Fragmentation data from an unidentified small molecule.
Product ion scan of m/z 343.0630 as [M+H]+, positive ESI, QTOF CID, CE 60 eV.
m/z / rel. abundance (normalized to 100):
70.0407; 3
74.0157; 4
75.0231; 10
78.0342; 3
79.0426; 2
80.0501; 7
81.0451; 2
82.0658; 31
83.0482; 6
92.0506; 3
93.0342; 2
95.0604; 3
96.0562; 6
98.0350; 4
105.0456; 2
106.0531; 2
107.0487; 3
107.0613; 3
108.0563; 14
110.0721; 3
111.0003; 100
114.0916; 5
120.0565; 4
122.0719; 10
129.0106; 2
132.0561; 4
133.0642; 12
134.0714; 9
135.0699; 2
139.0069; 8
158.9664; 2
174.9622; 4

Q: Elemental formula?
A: C13H15ClN4O3S
Q: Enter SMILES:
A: O1C(CNS(=O)(=O)c2ccccc2Cl)CCC1c1ncn[nH]1
Q: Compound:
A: 2-chloro-N-{[(2R,5S)-5-(1H-1,2,4-triazol-5-yl)oxolan-2-yl]methyl}benzene-1-sulfonamide
